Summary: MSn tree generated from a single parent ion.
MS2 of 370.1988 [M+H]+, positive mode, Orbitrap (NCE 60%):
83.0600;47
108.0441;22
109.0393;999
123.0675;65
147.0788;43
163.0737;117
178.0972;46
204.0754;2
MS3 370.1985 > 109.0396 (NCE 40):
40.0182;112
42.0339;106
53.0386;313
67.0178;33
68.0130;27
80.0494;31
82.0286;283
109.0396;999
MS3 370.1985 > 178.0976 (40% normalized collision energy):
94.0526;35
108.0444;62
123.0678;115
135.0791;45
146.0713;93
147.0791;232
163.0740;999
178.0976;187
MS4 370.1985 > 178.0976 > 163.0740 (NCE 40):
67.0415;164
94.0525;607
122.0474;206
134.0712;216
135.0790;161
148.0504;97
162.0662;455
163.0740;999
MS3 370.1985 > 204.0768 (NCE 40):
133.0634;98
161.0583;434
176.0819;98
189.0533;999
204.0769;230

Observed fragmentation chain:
C18H24N7O2+ -(C13H19N5O)-> C5H5N2O+
C18H24N7O2+ -(C9H12N4O)-> C9H12N3O+ -(CH3)-> C8H9N3O+
Q: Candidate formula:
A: C18H23N7O2
Q: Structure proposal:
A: COc1ccc(NC(=O)c2cnn(C(C)(C)C)c2C)cc1-n1nnnc1C
